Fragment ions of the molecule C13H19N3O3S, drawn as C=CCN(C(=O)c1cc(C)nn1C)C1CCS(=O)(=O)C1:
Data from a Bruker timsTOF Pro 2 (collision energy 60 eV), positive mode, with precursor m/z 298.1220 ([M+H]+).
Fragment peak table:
[81.045 -> I=17, 95.060 -> I=14, 96.068 -> I=6, 97.076 -> I=13, 109.077 -> I=32, 123.056 -> I=100, 136.087 -> I=9, 164.082 -> I=11]
